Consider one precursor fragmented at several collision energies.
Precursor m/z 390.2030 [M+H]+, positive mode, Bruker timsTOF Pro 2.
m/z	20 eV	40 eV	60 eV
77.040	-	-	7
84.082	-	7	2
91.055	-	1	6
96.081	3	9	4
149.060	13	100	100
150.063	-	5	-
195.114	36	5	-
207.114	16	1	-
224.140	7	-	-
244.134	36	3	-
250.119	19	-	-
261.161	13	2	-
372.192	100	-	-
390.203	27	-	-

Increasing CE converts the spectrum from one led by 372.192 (C20H26N3O4+) to one led by 149.060 (C9H9O2+).
What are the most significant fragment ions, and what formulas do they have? 372.192 C20H26N3O4+, 261.161 C15H21N2O2+, 250.119 C12H16N3O3+, 244.134 C15H18NO2+, 207.114 C11H15N2O2+, 195.114 C10H15N2O2+, 149.060 C9H9O2+
Provide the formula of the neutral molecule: C20H27N3O5
Q: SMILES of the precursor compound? O=C1NCCC1C(=O)NCC1(O)CCN(C(=O)c2occ3c2CCCC3)CC1
